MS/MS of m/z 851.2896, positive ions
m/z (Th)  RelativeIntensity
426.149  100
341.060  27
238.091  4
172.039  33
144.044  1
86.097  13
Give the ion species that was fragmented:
[2M+H]+
Candidate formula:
C22H23N3O4S
Major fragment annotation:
172.039 C10H6NO2+, 86.097 C5H12N+
Calc. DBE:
13
Tentative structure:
C(NC(=O)c1cc(O)nc2ccccc12)c1ccccc1S(=O)(=O)N1CCCCC1
Instrument:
Bruker timsTOF Pro 2
Energy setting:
20/40/60 eV combined
Collision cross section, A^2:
279.3
